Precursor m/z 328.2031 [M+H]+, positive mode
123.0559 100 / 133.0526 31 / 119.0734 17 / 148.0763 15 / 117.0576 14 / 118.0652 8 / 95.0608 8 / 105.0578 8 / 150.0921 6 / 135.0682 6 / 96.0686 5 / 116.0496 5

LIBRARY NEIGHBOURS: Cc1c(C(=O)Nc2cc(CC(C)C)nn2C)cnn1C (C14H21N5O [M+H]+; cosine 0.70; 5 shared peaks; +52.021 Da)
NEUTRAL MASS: 327.1947
FORMULA: C19H25N3O2
NAME: 1-(1-tert-butyl-3,5-dimethyl-1H-pyrazole-4-carbonyl)-5-methoxy-2,3-dihydro-1H-indole
SMILES: COc1ccc2c(c1)CCN2C(=O)c1c(C)nn(C(C)(C)C)c1C
INSTRUMENT: Bruker timsTOF Pro 2
COLLISION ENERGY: 60 eV
CCS: 184.5
